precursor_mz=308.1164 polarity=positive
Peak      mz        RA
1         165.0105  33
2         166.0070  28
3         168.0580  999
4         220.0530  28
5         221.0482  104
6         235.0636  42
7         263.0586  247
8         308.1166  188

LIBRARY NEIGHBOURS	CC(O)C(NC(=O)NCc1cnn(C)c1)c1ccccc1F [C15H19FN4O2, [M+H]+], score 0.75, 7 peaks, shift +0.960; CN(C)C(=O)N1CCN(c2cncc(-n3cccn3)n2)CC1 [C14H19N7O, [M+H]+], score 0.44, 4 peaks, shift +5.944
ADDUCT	[M+H]+
CANDIDATE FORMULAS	C15H18ClN3O2 (+1.2 ppm), C21H13N3 (-5.9 ppm), C8H15ClFN9O (+6.2 ppm), C8H20F3N5S2 (-6.8 ppm); 42 CHNOPSFCl formulas within 10 ppm
FORMULA	C15H18ClN3O2
SMILES	Cc1cc(CNC(=O)C(c2ccc(Cl)cc2)N(C)C)no1
INSTRUMENT	Bruker timsTOF Pro 2
COLLISION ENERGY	20 eV
CCS	174.2
